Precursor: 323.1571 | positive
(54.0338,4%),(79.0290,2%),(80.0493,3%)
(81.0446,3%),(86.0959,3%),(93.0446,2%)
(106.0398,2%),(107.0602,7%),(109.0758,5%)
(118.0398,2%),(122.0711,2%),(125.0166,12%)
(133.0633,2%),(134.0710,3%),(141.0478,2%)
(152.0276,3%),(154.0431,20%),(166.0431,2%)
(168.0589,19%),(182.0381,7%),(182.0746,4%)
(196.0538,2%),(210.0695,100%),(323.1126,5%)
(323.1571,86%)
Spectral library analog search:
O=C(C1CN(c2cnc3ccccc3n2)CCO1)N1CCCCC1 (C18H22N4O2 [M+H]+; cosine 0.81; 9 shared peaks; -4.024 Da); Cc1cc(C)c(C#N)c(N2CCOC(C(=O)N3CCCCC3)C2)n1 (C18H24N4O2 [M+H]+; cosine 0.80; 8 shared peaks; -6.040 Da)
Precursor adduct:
[M+H]+
Possible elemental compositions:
C9H22ClF3N6O (+0.8 ppm), C20H22N2S (-1.7 ppm), C7H21F3N8OS (-4.0 ppm); 20 CHNOPSFCl formulas within 5 ppm
Based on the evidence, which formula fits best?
C20H22N2S
Major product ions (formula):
86.0959 C5H12N+, 80.0493 C5H6N+, 54.0338 C3H4N+
Resolved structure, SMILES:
CN(C)CCCC1c2ccccc2Sc2ccccc2C1C#N
Which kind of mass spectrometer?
Orbitrap ID-X, MSn scans merged into one pseudo-MS2
Energy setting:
NCE 20/40/60 merged
